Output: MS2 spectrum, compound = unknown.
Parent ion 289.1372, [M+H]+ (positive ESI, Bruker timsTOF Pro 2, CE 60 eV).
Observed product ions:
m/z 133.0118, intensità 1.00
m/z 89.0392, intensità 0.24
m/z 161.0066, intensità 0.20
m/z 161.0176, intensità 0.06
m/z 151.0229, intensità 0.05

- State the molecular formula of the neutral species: C16H20N2OS
- Groups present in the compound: amide, primary amine, benzene ring, piperidine, thiophene
- 2D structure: CC(N)C1CCCN(C(=O)c2ccc3sccc3c2)C1
